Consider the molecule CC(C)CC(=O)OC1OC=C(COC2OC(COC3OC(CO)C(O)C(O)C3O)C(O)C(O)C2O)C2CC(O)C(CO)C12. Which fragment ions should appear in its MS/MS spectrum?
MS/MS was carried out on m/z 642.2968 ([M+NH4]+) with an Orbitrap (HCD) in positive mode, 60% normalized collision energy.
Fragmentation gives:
s, >30% at m/z 79.0540, 91.0541, 105.0697, 107.0854, 117.0698, 135.0804, 163.0755.
m, 5-30% at m/z 133.0647.
